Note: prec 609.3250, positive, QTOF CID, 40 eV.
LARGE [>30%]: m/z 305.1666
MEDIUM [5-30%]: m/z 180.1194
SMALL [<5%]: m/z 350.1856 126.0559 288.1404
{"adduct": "[2M+H]+", "formula": "C17H21FN2O2"}
